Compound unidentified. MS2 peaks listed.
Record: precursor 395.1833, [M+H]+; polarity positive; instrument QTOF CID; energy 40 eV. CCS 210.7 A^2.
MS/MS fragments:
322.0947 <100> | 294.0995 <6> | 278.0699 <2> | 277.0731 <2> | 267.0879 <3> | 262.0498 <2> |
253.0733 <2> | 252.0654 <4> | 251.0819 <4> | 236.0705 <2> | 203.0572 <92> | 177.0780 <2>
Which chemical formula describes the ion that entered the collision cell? C20H23N6O3+. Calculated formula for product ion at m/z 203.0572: C9H7N4O2+. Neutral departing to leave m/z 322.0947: C4H11N. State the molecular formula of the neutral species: C20H22N6O3. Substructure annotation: amide, benzene ring, pyrazole. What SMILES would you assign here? c1(=O)ccc(-n2ncc(C(=O)Nc3cccc(C(=O)NC(C)(C)C)c3)c2C)n[nH]1.
